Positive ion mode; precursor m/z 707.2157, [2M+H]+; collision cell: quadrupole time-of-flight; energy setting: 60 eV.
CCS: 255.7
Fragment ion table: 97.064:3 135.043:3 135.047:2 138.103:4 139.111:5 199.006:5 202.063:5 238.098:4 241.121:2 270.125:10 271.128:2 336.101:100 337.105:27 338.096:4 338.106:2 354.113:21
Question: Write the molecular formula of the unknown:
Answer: C15H19N3O5S
Question: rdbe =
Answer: 8
Question: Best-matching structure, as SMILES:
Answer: CCCCc1cc(NS(=O)(=O)c2ccc(OC)c(C(=O)O)c2)[nH]n1
